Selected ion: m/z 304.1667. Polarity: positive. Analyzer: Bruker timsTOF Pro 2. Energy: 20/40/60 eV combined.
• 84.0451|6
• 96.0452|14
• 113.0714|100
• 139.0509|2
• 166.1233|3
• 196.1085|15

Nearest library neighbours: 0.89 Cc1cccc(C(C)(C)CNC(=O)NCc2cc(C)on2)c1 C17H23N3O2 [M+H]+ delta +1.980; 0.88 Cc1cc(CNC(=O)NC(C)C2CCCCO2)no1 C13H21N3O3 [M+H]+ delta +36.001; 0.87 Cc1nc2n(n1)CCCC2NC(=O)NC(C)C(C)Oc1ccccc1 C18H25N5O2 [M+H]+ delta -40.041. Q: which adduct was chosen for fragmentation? [M+H]+. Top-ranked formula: C16H21N3O3. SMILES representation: Cc1cc(CNC(=O)NCC(C)Oc2ccccc2C)no1.
